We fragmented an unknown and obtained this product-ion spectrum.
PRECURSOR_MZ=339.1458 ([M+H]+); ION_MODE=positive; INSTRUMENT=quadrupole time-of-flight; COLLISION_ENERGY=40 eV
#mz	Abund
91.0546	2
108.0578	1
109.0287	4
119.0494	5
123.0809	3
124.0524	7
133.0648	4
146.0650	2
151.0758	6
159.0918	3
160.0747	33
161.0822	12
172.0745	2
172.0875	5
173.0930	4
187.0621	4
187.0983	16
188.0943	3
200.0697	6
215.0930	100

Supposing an [M+H]+ ion, M works out to 339.1458 - 1.0073 = 338.1385 Da.
10 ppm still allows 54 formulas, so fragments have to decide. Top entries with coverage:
C11H18N10OS -0.2 ppm, 100%
C18H18N4O3 +1.9 ppm, 99%
C13H19ClN8O +4.4 ppm, 100%
C12H19N8O2P +4.9 ppm, 100%
Result: C18H18N4O3 (+1.9 ppm, RDBE 12). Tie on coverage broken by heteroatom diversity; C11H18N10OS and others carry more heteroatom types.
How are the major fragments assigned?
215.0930 C11H11N4O+, loss of C7H8O2
187.0983 C10H11N4+, loss of C8H8O3
161.0822 C8H9N4+, loss of C10H10O3
160.0747 C10H10NO+, loss of C8H9N3O2
151.0758 C9H11O2+, loss of C9H8N4O
133.0648 C9H9O+, loss of C9H10N4O2
119.0494 C8H7O+, loss of C10H12N4O2
The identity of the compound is COc1ccc(OC(C)C(=O)Nc2cccc(-c3nnc[nH]3)c2)cc1, formula C18H18N4O3.
